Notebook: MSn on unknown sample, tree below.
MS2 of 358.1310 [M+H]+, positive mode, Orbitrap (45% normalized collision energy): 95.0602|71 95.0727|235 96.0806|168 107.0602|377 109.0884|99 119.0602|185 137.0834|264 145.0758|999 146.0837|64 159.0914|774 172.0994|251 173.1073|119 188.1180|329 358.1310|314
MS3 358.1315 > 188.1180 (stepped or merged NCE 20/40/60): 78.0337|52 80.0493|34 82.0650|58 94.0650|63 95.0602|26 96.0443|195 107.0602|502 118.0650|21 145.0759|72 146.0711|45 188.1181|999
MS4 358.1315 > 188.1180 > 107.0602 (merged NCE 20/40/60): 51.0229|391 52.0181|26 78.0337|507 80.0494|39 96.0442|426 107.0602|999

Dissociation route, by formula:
C19H21ClN3O2+ -(C8H7ClO2)-> C11H14N3+ -(C5H7N)-> C6H7N2+
{"formula": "C19H20ClN3O2", "smiles": "O=C(COc1ccc(Cl)cc1)N1CCC2CN(c3ccccn3)CC21"}
